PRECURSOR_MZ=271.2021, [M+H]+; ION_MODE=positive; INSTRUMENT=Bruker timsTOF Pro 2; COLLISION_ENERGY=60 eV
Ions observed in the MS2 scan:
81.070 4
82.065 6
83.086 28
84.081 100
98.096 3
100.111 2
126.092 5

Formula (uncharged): C14H26N2O3. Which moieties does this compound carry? carboxylic acid, urea, pyrrolidine. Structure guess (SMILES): CCC(CC)(CNC(=O)N1CCCC1(C)C)C(=O)O.
